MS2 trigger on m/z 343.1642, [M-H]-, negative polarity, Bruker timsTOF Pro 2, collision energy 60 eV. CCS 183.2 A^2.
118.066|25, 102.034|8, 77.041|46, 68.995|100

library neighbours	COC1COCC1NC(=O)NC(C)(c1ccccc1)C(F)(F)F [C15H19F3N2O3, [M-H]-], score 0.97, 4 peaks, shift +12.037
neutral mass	344.1712
formula	C17H23F3N2O2
fragments	118.066 C8H8N-, 68.995 CF3-
rdbe	6
smiles	CC(NC(=O)NC1CCC(CO)CC1)(c1ccccc1)C(F)(F)F
name	3-[(1r,4r)-4-(hydroxymethyl)cyclohexyl]-1-(1,1,1-trifluoro-2-phenylpropan-2-yl)urea
